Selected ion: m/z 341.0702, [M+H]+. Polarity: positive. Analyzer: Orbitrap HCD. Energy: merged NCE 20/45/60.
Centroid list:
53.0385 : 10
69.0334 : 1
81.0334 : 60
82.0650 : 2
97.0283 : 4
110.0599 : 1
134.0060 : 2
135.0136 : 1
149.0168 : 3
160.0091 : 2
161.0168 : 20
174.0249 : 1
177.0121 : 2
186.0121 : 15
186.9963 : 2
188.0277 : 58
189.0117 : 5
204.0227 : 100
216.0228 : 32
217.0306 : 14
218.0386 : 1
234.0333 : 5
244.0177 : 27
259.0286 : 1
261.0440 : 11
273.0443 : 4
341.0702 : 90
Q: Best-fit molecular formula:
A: C16H12N4O3S
Q: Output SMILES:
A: O=C(Cn1cnc2c(sc3ncccc32)c1=O)NCc1ccco1
